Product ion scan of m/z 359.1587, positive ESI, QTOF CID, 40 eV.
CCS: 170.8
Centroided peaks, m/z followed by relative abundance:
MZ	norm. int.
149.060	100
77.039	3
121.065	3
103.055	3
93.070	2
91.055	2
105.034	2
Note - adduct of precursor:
[M+H]+
Determine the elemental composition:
C17H21F3N2O3
Fragment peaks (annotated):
149.060 C9H9O2+; 77.039 C6H5+
Equivalents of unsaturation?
7
Best-matching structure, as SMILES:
CC(=O)NC1CCC(C(F)(F)F)N(Cc2cccc3c2OCCO3)C1
Name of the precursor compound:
N-{1-[(2,3-dihydro-1,4-benzodioxin-5-yl)methyl]-6-(trifluoromethyl)piperidin-3-yl}acetamide
